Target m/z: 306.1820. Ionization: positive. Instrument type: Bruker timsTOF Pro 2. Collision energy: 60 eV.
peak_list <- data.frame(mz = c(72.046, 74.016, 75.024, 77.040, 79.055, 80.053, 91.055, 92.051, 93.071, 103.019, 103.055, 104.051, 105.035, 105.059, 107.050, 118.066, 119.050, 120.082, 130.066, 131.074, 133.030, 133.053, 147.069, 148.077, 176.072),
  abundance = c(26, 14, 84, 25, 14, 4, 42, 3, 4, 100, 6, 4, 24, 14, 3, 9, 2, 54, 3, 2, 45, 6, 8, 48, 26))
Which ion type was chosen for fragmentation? [M+H]+
Elemental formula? C16H23N3O3
Formula, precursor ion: C16H24N3O3+
Do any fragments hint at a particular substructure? 105.035 = benzoyl; 77.040 = phenyl
Compound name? 3-[(3S,4S)-3-(dimethylamino)-4-hydroxypyrrolidine-1-carbonyl]-N,N-dimethylbenzamide
Suggested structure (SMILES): CN(C)C(=O)c1cccc(C(=O)N2CC(O)C(N(C)C)C2)c1
